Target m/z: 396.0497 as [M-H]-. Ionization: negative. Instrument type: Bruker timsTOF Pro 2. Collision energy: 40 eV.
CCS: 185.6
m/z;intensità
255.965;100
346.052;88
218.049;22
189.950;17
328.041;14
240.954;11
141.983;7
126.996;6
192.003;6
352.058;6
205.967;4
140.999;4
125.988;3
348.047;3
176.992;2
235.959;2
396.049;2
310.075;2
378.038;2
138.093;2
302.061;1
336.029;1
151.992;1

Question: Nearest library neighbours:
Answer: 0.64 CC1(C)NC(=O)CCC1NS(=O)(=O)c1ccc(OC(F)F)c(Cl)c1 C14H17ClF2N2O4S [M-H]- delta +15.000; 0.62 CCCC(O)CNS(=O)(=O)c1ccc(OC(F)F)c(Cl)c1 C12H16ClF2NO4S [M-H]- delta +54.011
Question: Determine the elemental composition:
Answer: C15H18ClF2NO5S
Question: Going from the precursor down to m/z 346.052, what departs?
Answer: CF2
Question: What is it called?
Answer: 3-{1-[3-chloro-4-(difluoromethoxy)benzenesulfonyl]piperidin-4-yl}propanoic acid
Question: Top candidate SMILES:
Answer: O=C(O)CCC1CCN(S(=O)(=O)c2ccc(OC(F)F)c(Cl)c2)CC1
